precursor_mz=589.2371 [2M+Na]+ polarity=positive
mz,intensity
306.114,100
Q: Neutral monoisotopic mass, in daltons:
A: 283.1242
Q: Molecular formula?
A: C14H21NO3S
Q: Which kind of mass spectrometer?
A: Bruker timsTOF Pro 2
Q: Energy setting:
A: 20 eV
Q: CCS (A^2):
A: 246.7
